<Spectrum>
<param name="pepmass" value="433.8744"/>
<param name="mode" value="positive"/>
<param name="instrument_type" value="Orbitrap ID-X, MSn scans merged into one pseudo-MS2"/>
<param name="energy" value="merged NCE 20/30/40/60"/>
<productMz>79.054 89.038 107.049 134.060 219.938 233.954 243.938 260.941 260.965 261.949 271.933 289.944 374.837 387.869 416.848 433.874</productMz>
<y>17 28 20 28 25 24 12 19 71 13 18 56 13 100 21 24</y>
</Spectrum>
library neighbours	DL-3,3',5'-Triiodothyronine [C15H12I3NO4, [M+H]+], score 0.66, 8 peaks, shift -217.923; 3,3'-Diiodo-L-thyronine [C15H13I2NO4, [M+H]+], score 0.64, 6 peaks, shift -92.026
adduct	[M+H]+
neutral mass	432.8672
formula	C9H9I2NO3
precursor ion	C9H10I2NO3+
fragments	416.848 C9H7I2O3+, 387.869 C8H8I2NO+, 289.944 C9H7IO3+, 260.965 C8H8INO+, 233.954 C7H7IO+, 219.938 C6H5IO+, 134.060 C8H8NO+, 107.049 C7H7O+
neutral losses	H3N (ammonia) to 416.848, CH2O2 (formic acid (or H2O + CO)) to 387.869
class	Carboxylic acids and derivatives
groups	carboxylic acid; phenol; primary amine; benzene ring
smiles	NC(Cc1cc(I)c(O)c(I)c1)C(=O)O
name	3,5-Diiodo-L-tyrosine
main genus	Homo
